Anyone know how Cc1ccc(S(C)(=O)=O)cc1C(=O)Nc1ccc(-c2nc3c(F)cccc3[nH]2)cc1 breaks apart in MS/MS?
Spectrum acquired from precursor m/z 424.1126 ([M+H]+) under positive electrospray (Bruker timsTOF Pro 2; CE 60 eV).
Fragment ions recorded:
Tall | 119.0494 91.0548 227.0860
Medium | 229.0777 200.0752 107.0495 197.0284 169.0325
CCS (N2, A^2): 192.7
